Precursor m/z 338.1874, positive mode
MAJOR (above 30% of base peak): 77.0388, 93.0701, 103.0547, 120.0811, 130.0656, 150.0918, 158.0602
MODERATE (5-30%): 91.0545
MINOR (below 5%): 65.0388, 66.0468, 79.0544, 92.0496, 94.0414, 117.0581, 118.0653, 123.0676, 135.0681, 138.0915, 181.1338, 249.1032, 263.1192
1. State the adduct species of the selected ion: [M+H]+
2. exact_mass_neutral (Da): 337.1790
3. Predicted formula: C20H23N3O2
4. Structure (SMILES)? COc1c(C)cnc(CN(C)C(=O)c2cc3ccc(C)cc3[nH]2)c1C
5. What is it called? N-[(4-methoxy-3,5-dimethylpyridin-2-yl)methyl]-N,6-dimethyl-1H-indole-2-carboxamide
6. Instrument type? Bruker timsTOF Pro 2
7. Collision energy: 60 eV
8. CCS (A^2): 187.6
